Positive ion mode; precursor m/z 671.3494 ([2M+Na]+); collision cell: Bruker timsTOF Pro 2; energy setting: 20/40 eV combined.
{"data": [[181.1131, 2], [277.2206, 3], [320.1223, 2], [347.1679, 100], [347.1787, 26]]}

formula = C15H24N4O4
rdbe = 6
